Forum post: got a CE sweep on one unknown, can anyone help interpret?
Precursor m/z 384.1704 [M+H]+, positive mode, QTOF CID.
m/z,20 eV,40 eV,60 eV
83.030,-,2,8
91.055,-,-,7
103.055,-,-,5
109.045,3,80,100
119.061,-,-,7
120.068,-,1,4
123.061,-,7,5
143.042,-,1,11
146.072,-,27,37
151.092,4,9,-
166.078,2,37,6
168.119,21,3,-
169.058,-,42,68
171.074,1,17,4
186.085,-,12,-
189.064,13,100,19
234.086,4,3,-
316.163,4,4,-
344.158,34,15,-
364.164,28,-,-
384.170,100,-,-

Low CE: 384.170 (C19H22F4N3O+) most intense. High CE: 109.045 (C7H6F+) most intense.
{"fragments": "364.164 C19H21F3N3O+, 344.158 C19H20F2N3O+, 169.058 C8H7F2N2+, 109.045 C7H6F+", "formula": "C19H21F4N3O", "smiles": "CC(C)(CNC(=O)C1CCc2[nH]nc(C(F)(F)F)c2C1)c1cccc(F)c1"}
